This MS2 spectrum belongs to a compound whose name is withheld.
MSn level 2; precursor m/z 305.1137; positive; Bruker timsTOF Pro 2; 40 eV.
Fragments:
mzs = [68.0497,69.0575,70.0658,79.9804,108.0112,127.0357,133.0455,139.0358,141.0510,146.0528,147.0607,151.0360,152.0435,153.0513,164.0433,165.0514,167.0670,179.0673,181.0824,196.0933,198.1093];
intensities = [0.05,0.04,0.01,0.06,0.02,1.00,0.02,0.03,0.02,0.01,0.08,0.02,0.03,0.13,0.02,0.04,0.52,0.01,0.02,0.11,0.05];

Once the [M+H]+ adduct is accounted for, M = 305.1137 - 1.0073 = 304.1064 Da.
Elemental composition C13H18F2N2O2S (+2.4 ppm, RDBE 5), picked from 50 formulas within 10 ppm.
Breaking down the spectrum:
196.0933 C11H12F2N+, loss of C2H7NO2S
167.0670 C10H9F2+, loss of C3H10N2O2S
153.0513 C9H7F2+, loss of C4H12N2O2S
147.0607 C10H8F+, loss of C3H11FN2O2S
127.0357 C7H5F2+, loss of C6H14N2O2S
These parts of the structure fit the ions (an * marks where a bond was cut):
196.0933 *N1CCCC(c2cc(F)ccc2F)C1
127.0357 *C(*)c1cc(F)ccc1F
Best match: CCNS(=O)(=O)N1CCCC(c2cc(F)ccc2F)C1 [C13H18F2N2O2S]
